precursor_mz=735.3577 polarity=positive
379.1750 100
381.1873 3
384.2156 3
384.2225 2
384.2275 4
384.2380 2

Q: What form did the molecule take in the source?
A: [2M+Na]+
Q: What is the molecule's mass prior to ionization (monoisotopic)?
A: 356.1848
Q: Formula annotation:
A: C19H24N4O3
Q: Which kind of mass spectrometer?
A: Bruker timsTOF Pro 2
Q: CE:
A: 40 eV
Q: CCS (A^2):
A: 264.8
